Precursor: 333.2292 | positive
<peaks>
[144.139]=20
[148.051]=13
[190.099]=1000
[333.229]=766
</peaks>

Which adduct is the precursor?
[M+H]+
Neutral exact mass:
332.2212
Candidate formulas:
C15H29FN4O3 (-1.3 ppm), C18H28N4O2 (+2.1 ppm), C11H25FN10O (+6.7 ppm), C15H29F5N2 (-9.5 ppm); 14 CHNOPSFCl formulas within 10 ppm
Q: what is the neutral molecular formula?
C18H28N4O2
Identify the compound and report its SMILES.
CC(C)(C)C1CN(C(=O)Nc2cccnc2N2CCCC2)CCO1
Instrument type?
Bruker timsTOF Pro 2
Which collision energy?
20 eV
Collision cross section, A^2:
187.7
